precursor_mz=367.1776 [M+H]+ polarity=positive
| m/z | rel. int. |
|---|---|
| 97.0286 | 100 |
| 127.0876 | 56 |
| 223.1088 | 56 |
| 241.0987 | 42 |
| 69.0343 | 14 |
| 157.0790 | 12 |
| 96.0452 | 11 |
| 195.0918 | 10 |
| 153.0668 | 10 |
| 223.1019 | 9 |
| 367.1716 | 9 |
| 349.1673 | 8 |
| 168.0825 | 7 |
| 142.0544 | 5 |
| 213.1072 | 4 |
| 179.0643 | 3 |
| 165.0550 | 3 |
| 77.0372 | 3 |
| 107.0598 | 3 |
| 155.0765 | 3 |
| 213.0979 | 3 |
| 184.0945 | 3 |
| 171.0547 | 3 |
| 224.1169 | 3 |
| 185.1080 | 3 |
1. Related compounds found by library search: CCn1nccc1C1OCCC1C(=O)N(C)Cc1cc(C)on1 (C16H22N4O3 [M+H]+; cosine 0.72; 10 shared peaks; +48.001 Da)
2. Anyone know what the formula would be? C20H22N4O3
3. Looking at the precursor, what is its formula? C20H23N4O3+
4. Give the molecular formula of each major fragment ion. 241.0987 C14H13N2O2+; 223.1088 C11H15N2O3+; 195.0918 C13H11N2+; 157.0790 C10H9N2+; 127.0876 C6H11N2O+; 97.0286 C5H5O2+; 96.0452 C5H6NO+; 69.0343 C4H5O+
5. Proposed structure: Cc1cc(CN(C)C(=O)C2CCOC2c2cnn(-c3ccccc3)c2)no1
6. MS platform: Bruker timsTOF Pro 2
7. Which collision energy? 20/40/60 eV combined
8. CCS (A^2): 186.5
